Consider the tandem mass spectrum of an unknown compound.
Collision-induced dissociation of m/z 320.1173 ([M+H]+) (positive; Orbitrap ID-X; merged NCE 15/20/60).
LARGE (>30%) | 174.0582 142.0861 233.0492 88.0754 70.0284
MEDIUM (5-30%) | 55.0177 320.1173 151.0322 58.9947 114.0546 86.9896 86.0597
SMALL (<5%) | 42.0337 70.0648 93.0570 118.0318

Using [M+H]+, the arithmetic 320.1173 - 1.0073 gives 319.1100 Da for M.
5 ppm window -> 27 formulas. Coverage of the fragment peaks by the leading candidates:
C14H17N5O2S -0.9 ppm, 100%
C12H19FN3O4P +0.9 ppm, 95%
C11H15F2N5O4 +2.5 ppm, 90%
m/z 58.9947: C2H3S+ (C14H17N5O2S); unassigned (C12H19FN3O4P).
Fragments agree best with C14H17N5O2S, which has 9 rings plus double bonds and a -0.9 ppm error.
Candidate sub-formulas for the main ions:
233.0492 C10H9N4OS+, loss of morpholine (C4H9NO)
174.0582 C7H12NO2S+, loss of C7H6N4
142.0861 C7H12NO2+, loss of C7H6N4S
88.0754 C4H10NO+, loss of C10H8N4OS
70.0284 C3H4NO+, loss of C11H14N4OS
Correct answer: C(=O)(CCSc1nnnn1-c1ccccc1)N1CCOCC1 with formula C14H17N5O2S
